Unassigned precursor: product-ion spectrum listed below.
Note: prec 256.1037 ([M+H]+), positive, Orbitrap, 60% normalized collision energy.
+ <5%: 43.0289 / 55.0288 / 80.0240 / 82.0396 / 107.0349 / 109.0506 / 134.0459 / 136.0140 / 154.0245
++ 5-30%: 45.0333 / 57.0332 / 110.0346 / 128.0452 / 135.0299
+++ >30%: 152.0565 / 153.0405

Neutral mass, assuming [M+H]+: 256.1037 - 1.0073 = 255.0964 Da.
Against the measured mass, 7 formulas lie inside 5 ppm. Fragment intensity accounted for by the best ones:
C9H21NO3S2 +0.5 ppm, 73%
C9H13N5O4 -1.3 ppm, 100%
C10H14FN5S +4.0 ppm, 9%
The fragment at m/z 109.0506 argues against C9H21NO3S2, since only C9H13N5O4 gives a fit, namely C4H5N4+.
Fragment-based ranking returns C9H13N5O4; error = -1.3 ppm, RDBE = 6.
My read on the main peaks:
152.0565 C5H6N5O+, loss of C4H8O3; protonated guanine
135.0299 C5H3N4O+, loss of C4H11NO3
134.0459 C5H4N5+, loss of C4H10O4
109.0506 C4H5N4+, loss of C5H9NO4
57.0332 C3H5O+, loss of C6H9N5O3
45.0333 C2H5O+, loss of C7H9N5O3
Substructure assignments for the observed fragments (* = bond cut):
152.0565 *n1cnc2c(=O)nc(N)[nH]c21
135.0299 *c1nc(=O)c2ncn(*)c2[nH]1
What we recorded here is Ganciclovir, with formula C9H13N5O4 and SMILES Nc1nc(=O)c2ncn(COC(CO)CO)c2[nH]1.
Natural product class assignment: Alkaloids / Pseudoalkaloids
